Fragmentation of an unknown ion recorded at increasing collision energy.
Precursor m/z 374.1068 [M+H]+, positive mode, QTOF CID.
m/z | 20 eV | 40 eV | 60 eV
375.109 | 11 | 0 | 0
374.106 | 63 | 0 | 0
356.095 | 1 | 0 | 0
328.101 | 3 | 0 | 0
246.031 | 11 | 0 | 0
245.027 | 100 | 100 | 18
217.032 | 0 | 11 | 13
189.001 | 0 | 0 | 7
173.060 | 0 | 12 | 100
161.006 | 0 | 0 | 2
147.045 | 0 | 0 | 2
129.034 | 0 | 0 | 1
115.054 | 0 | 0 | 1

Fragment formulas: 245.027 C13H9O3S+; 217.032 C12H9O2S+
Provide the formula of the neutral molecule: C19H19NO5S
Give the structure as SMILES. s1c(C(=O)N2CCC(C)(C(=O)O)C2)ccc1-c1ccc2c(c1)OCCO2
